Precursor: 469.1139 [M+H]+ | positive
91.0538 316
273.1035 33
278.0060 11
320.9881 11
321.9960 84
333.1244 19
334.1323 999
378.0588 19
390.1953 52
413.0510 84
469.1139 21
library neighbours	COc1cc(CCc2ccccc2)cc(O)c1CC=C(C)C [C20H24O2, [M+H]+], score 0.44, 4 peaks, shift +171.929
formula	C21H26BrFN2O4
fragments	413.0510 C17H19BrFN2O4+, 390.1953 C21H27FN2O4+, 334.1323 C17H19FN2O4+, 321.9960 C10H12BrFN2O4+, 91.0538 C7H7+
neutral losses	C4H8 (butene) to 413.0510, Br (a bromine radical) to 390.1953
diagnostic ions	91.0538 = benzyl/tropylium
rdbe	9
smiles	CC(C)(C)OC(=O)Nc1cc(Br)c(NCC(O)COCc2ccccc2)cc1F
instrument	Orbitrap ID-X
collision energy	NCE 20
